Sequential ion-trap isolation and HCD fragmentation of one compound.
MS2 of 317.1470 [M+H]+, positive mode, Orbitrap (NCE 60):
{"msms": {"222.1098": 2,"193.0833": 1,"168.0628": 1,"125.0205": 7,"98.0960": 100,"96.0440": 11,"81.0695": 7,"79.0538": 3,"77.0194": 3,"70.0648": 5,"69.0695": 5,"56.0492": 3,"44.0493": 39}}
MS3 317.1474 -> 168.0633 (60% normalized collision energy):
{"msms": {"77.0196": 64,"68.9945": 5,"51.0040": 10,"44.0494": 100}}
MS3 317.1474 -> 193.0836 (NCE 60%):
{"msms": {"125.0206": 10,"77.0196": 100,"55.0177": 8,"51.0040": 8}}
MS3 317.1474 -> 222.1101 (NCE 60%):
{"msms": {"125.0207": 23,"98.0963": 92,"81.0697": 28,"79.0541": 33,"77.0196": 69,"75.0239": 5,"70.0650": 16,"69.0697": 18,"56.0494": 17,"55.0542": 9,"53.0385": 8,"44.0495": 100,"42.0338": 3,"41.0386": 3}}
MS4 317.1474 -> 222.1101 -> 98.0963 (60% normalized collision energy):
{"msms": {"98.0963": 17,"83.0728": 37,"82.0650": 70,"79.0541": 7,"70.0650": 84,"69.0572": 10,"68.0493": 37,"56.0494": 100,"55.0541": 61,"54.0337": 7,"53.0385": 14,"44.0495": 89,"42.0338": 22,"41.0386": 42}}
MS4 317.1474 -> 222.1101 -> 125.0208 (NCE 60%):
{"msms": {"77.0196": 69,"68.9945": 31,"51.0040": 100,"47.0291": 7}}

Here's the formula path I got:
C15H20F3N2O2+ -(C9H11NO)-> C6H9F3NO+
C15H20F3N2O2+ -(C6H8N2O)-> C9H12F3O+
C15H20F3N2O2+ -(C5H5NO)-> C10H15F3NO+ -(C4H3F3O)-> C6H12N+
C15H20F3N2O2+ -(C5H5NO)-> C10H15F3NO+ -(C6H11N)-> C4H4F3O+
What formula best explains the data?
C15H19F3N2O2
Structure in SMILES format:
c1cnccc1OCC1CCCN(C(=O)CCC(F)(F)F)C1
